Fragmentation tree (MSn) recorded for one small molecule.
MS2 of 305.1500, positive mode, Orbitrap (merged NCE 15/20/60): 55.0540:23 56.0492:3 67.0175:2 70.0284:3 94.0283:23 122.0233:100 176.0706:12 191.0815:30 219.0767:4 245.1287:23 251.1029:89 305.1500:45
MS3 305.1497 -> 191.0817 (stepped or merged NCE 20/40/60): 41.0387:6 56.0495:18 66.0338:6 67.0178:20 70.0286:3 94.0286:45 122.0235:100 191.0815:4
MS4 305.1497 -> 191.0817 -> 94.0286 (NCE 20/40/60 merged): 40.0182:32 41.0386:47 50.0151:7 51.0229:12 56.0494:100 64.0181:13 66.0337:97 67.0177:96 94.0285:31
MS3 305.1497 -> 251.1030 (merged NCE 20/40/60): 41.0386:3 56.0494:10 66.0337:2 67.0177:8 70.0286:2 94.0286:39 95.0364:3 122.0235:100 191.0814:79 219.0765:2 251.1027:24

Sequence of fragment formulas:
C16H21N2O4+ -(C6H10O2)-> C10H11N2O2+ -(C5H7NO)-> C5H4NO+
C16H21N2O4+ -(C4H6)-> C12H15N2O4+
- Ion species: [M+H]+
- What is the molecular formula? C16H20N2O4
- Inferred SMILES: COC(=O)C1CCCN1C(=O)c1ccnc(OCC2CC2)c1
